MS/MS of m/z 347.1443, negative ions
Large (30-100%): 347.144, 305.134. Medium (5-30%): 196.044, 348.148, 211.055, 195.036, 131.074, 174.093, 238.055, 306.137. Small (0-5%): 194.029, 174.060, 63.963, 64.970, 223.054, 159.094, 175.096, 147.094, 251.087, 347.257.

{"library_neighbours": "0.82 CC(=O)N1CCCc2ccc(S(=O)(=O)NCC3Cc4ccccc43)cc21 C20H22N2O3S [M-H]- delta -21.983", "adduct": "[M-H]-", "formula": "C18H24N2O3S", "smiles": "C1(CNS(=O)(=O)c2ccc3c(c2)N(C(C)=O)CCC3)CC=CCC1", "instrument": "Bruker timsTOF Pro 2", "collision_energy": "stepped 20/40/60 eV", "ccs": "188.1"}
